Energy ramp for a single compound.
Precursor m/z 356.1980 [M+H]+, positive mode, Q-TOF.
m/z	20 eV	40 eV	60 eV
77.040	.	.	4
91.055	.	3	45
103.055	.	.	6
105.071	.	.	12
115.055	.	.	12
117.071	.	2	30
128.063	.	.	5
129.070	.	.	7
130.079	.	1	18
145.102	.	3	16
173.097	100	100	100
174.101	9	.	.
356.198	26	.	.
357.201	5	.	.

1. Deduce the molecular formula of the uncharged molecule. C20H25N3O3
2. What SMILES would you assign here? Cc1nnc(C2CN(C(=O)c3ccc(C4CCCC4)cc3)CC(C)O2)o1
